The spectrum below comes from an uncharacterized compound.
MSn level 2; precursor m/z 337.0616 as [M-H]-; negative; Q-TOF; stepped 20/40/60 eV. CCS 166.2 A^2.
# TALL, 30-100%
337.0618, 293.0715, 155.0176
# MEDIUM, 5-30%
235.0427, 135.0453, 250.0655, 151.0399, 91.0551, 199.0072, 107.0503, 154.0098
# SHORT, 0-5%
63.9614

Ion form [M-H]-; neutral M computed as 337.0616 + 1.0073 = 338.0689.
Entry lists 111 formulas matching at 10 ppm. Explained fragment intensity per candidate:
C11H8F2N8O3 +0.4 ppm, 99%
C12H12FN6O3P -1.1 ppm, 99%
C13H14N4O5S +1.1 ppm, 100%
C11H16F2N4O2S2 +1.8 ppm, 97%
C10H15FN4O6S -2.2 ppm, 97%
Coverage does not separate C13H14N4O5S from C11H8F2N8O3; the formula is C13H14N4O5S (+1.1 ppm, RDBE 9).
Explaining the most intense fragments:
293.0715 C12H13N4O3S-, loss of carbon dioxide (CO2)
250.0655 C11H12N3O2S-, loss of C2HNO3
199.0072 C8H7O4S-, loss of C5H6N4O
155.0176 C7H7O2S-, loss of C6H6N4O3
154.0098 C5H4N3OS-, loss of C8H9NO4
135.0453 C8H7O2-, loss of C5H6N4O3S
107.0503 C7H7O-, loss of C6H6N4O4S
91.0551 C7H7-, loss of C6H6N4O5S
It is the C13H14N4O5S compound drawn as Cc1cc(C(=O)O)ccc1S(=O)(=O)Nc1cnn(CC(N)=O)c1.
